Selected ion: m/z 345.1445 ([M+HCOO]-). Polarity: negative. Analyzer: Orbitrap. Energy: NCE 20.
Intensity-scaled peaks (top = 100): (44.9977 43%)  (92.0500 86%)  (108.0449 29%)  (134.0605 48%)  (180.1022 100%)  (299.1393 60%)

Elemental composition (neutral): C17H20N2O3
Q: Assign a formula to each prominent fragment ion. 299.1393 C17H19N2O3-, 180.1022 C10H14NO2-, 92.0500 C6H6N-
Which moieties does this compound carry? urea; benzene ring
Candidate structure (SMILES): CCOCCOc1ccccc1NC(=O)Nc1ccccc1
